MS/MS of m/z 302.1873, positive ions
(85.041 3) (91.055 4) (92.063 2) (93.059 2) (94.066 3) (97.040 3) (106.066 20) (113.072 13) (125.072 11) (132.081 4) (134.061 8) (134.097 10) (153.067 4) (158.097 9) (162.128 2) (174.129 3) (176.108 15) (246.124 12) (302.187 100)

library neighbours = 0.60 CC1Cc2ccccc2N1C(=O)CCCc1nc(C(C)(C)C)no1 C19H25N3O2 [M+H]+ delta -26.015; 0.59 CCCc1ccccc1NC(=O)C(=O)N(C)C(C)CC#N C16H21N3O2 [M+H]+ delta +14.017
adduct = [M+H]+
candidate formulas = C8H25FN7O2P (+2.9 ppm), C17H23N3O2 (+3.3 ppm), C10H20FN9O (+8.4 ppm); 16 CHNOPSFCl formulas within 10 ppm
formula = C17H23N3O2
smiles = CCn1cc(OCC(=O)Nc2ccccc2C(C)(C)C)cn1
instrument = Bruker timsTOF Pro 2
collision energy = stepped 20/40/60 eV
ccs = 181.3
